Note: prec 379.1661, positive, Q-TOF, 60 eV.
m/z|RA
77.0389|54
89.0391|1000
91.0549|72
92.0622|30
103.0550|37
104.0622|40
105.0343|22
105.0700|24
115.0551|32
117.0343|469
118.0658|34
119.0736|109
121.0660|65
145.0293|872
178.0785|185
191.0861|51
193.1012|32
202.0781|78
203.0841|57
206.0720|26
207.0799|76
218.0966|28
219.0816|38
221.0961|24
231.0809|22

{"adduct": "[M+H]+", "formula": "C22H22N2O4", "smiles": "O=C(NCc1cccc(CN2CCOCC2)c1)c1cc2ccccc2c(=O)o1"}
